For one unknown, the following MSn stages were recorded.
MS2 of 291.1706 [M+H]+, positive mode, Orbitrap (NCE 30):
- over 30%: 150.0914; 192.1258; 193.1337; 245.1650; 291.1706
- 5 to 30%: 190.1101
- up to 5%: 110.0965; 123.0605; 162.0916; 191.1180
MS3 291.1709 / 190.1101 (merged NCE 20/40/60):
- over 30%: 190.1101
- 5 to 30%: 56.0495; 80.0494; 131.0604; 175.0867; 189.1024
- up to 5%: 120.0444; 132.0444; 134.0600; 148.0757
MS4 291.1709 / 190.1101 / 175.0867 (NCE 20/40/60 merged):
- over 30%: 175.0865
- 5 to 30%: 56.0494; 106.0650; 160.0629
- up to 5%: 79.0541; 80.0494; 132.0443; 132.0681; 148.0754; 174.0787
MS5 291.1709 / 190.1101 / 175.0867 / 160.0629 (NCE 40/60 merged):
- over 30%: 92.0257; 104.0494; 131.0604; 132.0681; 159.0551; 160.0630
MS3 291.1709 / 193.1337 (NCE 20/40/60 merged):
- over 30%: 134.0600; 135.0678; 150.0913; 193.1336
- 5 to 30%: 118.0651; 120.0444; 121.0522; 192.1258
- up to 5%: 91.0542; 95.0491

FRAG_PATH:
C16H23N2O3+, minus C5H9O2 gives C11H14N2O+, minus CH3 gives C10H11N2O+, minus CH3 gives C9H8N2O+
C16H23N2O3+, minus C5H6O2 gives C11H17N2O+
formula: C16H22N2O3
smiles: COc1ccccc1N1CCN(C(C(=O)O)C2CC2)CC1
